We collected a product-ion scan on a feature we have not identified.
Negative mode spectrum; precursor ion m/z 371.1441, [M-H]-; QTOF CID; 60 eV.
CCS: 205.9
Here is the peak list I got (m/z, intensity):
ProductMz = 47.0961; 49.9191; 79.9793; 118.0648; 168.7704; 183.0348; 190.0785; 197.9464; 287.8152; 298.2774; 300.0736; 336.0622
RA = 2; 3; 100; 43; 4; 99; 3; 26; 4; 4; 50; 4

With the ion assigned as [M-H]-, the free molecule has mass 371.1441 + 1.0073 = 372.1514.
Mass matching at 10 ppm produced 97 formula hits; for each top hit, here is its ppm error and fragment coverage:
C13H30ClN4O2PS -0.5 ppm, 74%
C14H30Cl2N4OS -1.0 ppm, 73%
C20H24N2O3S +1.6 ppm, 72%
Equal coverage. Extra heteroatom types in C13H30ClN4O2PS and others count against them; C20H24N2O3S stands (+1.6 ppm, RDBE 10).
MS2 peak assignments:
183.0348 C8H9NO2S-, loss of C12H14NO
118.0648 C8H8N-, loss of C12H15NO3S
79.9793 H2NO2S-, loss of C20H21NO
What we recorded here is 3,4-dimethyl-5-(2-phenylpiperidine-1-carbonyl)benzene-1-sulfonamide, with formula C20H24N2O3S and SMILES Cc1cc(S(N)(=O)=O)cc(C(=O)N2CCCCC2c2ccccc2)c1C.
